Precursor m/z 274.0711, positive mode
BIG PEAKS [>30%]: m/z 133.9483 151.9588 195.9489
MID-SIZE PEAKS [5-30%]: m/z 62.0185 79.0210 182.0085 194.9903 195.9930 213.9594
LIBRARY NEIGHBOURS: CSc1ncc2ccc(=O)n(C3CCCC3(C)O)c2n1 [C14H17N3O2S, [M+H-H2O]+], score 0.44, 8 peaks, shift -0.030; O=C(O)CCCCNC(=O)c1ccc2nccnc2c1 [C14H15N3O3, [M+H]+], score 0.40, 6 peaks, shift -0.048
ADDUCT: [M+H]+
FORMULA: C14H11NO5
PRECURSOR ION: C14H12NO5+
INSTRUMENT: Orbitrap ID-X
COLLISION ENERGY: 20% (normalized)
